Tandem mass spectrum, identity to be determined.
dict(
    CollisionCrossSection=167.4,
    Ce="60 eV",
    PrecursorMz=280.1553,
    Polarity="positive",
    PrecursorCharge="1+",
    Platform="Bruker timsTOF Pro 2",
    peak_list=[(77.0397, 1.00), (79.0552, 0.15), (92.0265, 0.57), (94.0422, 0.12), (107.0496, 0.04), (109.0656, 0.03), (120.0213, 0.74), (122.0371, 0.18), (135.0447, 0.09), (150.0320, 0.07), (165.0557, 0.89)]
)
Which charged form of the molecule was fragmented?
[M+H]+
MONOISOTOPIC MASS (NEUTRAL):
279.1471
Formula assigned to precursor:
C15H22NO4+
Fragmentation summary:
165.0557 C9H9O3+; 135.0447 C8H7O2+; 122.0371 C7H6O2+; 120.0213 C7H4O2+; 94.0422 C6H6O+; 92.0265 C6H4O+; 79.0552 C6H7+; 77.0397 C6H5+
Determine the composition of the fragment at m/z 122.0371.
C7H6O2+
Which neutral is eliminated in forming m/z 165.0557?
C6H13NO
Diagnostic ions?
135.0447 = methylenedioxybenzyl or methoxybenzoyl; 107.0496 = hydroxybenzyl; 77.0397 = phenyl
Empirical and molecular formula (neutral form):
C15H21NO4
double_bond_equivalents:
6
Functional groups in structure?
methoxy, tertiary amine, benzene ring, morpholine
Which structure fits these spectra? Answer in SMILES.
COc1cc(CN2CC(C)OC(C)C2)cc2c1OCO2
